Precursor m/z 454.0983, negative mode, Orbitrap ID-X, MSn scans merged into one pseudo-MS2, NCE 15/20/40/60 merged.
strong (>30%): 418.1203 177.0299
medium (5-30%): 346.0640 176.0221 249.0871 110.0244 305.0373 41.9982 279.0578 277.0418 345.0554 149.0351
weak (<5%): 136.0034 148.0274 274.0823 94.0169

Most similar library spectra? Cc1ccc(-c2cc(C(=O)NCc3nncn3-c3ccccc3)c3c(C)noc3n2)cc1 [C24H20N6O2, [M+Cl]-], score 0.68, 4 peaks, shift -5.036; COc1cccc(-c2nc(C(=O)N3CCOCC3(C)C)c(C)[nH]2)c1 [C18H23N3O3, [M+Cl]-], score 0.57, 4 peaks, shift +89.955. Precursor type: [M+Cl]-. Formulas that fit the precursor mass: C20H19F2N3O5 (-0.9 ppm), C16H26N3O6PS (+2.2 ppm), C15H28ClF2N3O2S2 (+2.3 ppm), C15H22FN5O6S (+3.4 ppm); 95 CHNOPSFCl formulas within 5 ppm. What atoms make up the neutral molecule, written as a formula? C20H19F2N3O5. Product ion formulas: 418.1203 C20H18F2N3O5-, 346.0640 C16H10F2N3O4-, 177.0299 C8H5N2O3-. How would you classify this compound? Pyridines and derivatives / Pyridinecarboxylic acids and derivatives. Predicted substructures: amide, lactam, benzene ring, pyridine, aryl fluoride. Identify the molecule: Dolutegravir. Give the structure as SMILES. CC1CCOC2Cn3cc(C(=O)NCc4ccc(F)cc4F)c(=O)c(O)c3C(=O)N12.
